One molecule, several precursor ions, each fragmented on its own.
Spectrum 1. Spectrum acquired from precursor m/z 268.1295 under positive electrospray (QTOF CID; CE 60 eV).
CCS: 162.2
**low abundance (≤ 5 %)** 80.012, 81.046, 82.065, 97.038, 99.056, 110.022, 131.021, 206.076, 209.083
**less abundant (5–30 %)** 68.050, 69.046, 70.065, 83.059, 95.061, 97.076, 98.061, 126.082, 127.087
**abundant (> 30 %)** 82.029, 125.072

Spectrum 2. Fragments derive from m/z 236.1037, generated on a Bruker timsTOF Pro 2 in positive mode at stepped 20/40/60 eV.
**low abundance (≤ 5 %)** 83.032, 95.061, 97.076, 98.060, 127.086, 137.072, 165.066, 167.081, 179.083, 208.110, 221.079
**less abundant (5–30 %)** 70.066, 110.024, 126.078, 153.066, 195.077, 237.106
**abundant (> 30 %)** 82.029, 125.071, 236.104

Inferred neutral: 267.1222 from 268.1295 as [M+H]+; 267.1226 from 236.1037 as [M+H-CH3OH]+
Top-ranked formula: C12H17N3O4
Which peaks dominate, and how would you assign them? from the [M+H-CH3OH]+ precursor, 153.066 C7H9N2O2+, 125.071 C6H9N2O+, 110.024 C5H4NO2+, 82.029 C4H4NO+, 70.066 C4H8N+
What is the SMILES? C1CN(C(=O)c2cc(C)no2)CC(=O)N1CCOC
